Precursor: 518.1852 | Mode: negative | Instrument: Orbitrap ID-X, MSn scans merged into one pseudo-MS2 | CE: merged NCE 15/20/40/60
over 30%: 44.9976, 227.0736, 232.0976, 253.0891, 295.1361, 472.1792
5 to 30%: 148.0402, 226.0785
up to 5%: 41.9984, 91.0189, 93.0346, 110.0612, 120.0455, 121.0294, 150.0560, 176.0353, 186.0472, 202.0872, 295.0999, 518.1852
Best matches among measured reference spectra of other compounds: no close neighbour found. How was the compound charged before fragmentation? [M+HCOO]-. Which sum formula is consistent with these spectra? C26H24FN5O3. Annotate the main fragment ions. 472.1792 C26H23FN5O3-; 295.1361 C17H16FN4-; 253.0891 C14H10FN4-; 232.0976 C13H14NO3-; 227.0736 C12H8FN4-; 226.0785 C13H9FN3-; 148.0402 C8H6NO2-; 44.9976 CHO2-. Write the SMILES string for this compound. C1Oc2ccc(CNC(=O)C3CCCN(c4nccn5nc(-c6ccc(F)cc6)cc45)C3)cc2O1. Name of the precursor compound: N-[(2H-1,3-BENZODIOXOL-5-YL)METHYL]-1-[2-(4-FLUOROPHENYL)PYRAZOLO[1,5-A]PYRAZIN-4-YL]PIPERIDINE-3-CARBOXAMIDE.
